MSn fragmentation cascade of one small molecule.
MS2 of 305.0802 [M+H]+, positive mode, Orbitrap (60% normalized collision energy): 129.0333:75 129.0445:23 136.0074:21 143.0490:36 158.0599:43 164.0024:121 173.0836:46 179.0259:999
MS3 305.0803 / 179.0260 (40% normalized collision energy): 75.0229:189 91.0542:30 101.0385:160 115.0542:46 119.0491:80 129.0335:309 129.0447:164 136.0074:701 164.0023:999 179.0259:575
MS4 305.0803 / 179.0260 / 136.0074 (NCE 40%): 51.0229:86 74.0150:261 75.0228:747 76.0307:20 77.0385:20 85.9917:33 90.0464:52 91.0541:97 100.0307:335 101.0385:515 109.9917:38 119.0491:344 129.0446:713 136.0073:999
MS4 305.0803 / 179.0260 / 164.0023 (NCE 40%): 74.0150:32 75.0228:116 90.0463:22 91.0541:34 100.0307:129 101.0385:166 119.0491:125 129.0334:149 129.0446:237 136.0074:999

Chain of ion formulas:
C14H14ClN4O2+, minus C4H6N4O gives C10H8ClO+, minus C2H3O gives C8H5Cl+
C14H14ClN4O2+, minus C4H6N4O gives C10H8ClO+, minus CH3 gives C9H5ClO+
Question: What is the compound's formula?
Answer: C14H13ClN4O2
Question: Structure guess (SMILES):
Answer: COc1ccc(-c2ccc(CNn3cnnc3)o2)cc1Cl
